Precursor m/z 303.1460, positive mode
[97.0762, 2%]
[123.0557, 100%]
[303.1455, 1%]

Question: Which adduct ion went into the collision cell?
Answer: [M+H]+
Question: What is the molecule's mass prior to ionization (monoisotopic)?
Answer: 302.1379
Question: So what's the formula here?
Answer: C15H18N4O3
Question: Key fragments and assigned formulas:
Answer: 123.0557 C6H7N2O+
Question: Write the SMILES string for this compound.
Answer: COc1ccc(NC(C)=O)cc1NC(=O)c1cnn(C)c1C
Question: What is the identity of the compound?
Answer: N-(5-acetamido-2-methoxyphenyl)-1,5-dimethyl-1H-pyrazole-4-carboxamide
Question: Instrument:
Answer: Bruker timsTOF Pro 2
Question: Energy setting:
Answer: 20/40/60 eV combined
Question: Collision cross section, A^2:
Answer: 170.2
